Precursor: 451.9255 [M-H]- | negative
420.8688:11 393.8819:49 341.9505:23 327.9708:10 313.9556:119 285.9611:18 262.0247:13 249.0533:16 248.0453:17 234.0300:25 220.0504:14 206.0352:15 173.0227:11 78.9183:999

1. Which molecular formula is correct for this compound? C16H13Br2N3O3
2. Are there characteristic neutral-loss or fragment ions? 78.9183 = bromide
3. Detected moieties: phenol, methoxy, aniline nitrogen, benzene ring, pyrimidine, aryl bromide
4. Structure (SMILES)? COc1cc2ncnc(Nc3cc(Br)c(O)c(Br)c3)c2cc1OC
5. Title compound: WHI-P97
6. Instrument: Orbitrap ID-X
7. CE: NCE 60
